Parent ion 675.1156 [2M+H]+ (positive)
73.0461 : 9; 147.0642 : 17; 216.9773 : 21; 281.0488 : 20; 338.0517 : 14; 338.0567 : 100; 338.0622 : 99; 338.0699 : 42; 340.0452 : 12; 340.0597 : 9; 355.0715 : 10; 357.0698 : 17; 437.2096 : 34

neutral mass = 337.0539
formula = C16H16ClNO3S
instrument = Bruker timsTOF Pro 2
collision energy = 40 eV
ccs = 241.4
